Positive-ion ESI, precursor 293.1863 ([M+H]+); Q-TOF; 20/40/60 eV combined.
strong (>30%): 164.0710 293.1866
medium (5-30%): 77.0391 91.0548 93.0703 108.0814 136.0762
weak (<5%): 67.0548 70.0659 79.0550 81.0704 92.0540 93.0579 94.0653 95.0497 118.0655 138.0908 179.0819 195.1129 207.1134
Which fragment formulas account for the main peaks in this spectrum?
164.0710 C9H10NO2+, 136.0762 C8H10NO+, 93.0703 C7H9+
What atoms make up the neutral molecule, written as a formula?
C16H24N2O3
Present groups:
amide, pyridine
Any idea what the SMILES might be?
CC(C)c1cc(C(=O)N(C)CC2CCCOC2)cc(O)n1
